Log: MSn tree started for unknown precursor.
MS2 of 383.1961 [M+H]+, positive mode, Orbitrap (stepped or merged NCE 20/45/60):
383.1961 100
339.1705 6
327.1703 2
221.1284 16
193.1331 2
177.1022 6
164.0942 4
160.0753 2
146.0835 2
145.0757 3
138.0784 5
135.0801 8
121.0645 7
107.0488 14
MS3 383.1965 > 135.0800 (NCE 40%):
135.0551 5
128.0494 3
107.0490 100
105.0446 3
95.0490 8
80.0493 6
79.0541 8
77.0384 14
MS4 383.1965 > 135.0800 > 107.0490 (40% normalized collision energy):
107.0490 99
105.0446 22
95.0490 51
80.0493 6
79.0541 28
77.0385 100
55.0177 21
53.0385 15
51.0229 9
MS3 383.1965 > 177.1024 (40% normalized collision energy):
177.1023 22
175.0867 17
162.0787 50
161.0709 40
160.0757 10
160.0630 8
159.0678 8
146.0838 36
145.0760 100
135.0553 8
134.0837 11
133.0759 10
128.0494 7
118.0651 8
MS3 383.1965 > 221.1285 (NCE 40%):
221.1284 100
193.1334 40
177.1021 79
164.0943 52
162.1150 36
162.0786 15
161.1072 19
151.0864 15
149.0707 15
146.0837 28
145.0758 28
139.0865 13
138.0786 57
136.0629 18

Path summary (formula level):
C22H27N2O4+ -(C13H16N2O3)-> C9H11O+ -(C2H4)-> C7H7O+
C22H27N2O4+ -(C12H14O3)-> C10H13N2O+
C22H27N2O4+ -(C10H10O2)-> C12H17N2O2+
Which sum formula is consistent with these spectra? C22H26N2O4
Structure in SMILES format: C1CCCN(c2ccc(NC(=O)Cc3ccc(OCC)cc3)cc2OC)C1=O
